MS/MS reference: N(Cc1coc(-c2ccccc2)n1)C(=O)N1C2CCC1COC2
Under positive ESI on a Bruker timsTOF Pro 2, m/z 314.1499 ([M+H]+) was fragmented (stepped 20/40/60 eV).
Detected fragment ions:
67.0547,5(C5H7+)  69.0704,3(C5H9+)  77.0387,15(C6H5+)  79.0546,12(C6H7+)
86.0240,8  96.0443,4(C5H6NO+)  97.0650,4(C6H9O+)  103.0545,97
105.0334,4(C7H5O+)  112.0754,2(C6H10NO+)  114.0917,79(C6H12NO+)  130.0656,27(C9H8N+)
140.0711,16(C7H10NO2+)  157.0765,3(C10H9N2+)  158.0606,57(C10H8NO+)  201.0664,100(C11H9N2O2+)
211.1081,9  314.1506,31(C17H20N3O3+)
Collision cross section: 175.2
